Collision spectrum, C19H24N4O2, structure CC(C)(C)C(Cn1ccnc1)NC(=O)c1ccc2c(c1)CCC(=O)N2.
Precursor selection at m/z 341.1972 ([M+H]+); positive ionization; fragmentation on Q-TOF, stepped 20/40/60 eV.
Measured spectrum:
118.066:9 146.061:8 173.072:4 174.056:61 191.082:2 273.160:100 341.198:21
Collision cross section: 192.7
